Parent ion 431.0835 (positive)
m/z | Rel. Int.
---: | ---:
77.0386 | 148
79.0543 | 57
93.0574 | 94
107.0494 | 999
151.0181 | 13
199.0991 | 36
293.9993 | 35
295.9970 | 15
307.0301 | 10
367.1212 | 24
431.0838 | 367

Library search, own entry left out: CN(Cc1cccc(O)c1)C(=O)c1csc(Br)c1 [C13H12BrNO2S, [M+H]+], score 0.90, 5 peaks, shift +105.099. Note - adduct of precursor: [M+H]+. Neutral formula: C21H19ClN2O4S. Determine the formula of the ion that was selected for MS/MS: C21H20ClN2O4S+. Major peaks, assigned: 107.0494 C7H7O+, 93.0574 C6H7N+, 77.0386 C6H5+. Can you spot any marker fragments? 77.0386 = phenyl. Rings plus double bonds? 13. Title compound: 2-chloro-N-[(3-hydroxyphenyl)methyl]-N-methyl-5-(phenylsulfamoyl)benzamide. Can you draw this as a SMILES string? c1(S(=O)(=O)Nc2ccccc2)ccc(Cl)c(C(=O)N(C)Cc2cccc(O)c2)c1. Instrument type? Bruker timsTOF Pro 2. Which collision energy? stepped 20/40/60 eV. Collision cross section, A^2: 195.3.
